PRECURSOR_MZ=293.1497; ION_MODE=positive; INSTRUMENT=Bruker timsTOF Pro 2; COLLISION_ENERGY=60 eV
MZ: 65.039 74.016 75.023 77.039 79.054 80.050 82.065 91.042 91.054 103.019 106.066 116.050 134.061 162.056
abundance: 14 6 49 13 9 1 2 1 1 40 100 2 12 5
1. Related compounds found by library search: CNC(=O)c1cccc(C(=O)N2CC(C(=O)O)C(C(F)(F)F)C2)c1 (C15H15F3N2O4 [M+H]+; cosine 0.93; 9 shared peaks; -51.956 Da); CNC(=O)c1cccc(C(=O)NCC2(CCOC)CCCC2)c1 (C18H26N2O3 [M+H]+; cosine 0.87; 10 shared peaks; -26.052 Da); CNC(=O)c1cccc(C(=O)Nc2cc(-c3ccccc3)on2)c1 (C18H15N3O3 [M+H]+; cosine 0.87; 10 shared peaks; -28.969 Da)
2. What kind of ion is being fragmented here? [M+H]+
3. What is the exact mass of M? 292.1423
4. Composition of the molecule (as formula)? C15H20N2O4
5. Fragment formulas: 106.066 C7H8N+, 103.019 C7H3O+, 77.039 C6H5+, 75.023 C6H3+, 65.039 C5H5+
6. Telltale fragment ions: 77.039 = phenyl
7. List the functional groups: amide, alcohol, methoxy, benzene ring, pyrrolidine
8. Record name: 3-[(2S,4S)-2-(hydroxymethyl)-4-methoxypyrrolidine-1-carbonyl]-N-methylbenzamide
9. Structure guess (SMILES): CNC(=O)c1cccc(C(=O)N2CC(OC)CC2CO)c1
